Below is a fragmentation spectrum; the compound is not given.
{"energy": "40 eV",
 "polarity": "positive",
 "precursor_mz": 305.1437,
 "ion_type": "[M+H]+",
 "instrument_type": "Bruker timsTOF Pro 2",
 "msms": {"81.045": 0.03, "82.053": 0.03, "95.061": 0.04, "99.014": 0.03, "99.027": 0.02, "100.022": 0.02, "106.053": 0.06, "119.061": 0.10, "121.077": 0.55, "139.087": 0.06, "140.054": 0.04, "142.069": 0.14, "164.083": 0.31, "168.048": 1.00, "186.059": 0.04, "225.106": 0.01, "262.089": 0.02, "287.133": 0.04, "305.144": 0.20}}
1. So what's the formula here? C15H20N4OS
2. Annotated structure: CC(C)Cc1nc(C(=O)NC2CCc3nccn3C2)cs1
3. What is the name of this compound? N-{5H,6H,7H,8H-imidazo[1,2-a]pyridin-6-yl}-2-(2-methylpropyl)-1,3-thiazole-4-carboxamide
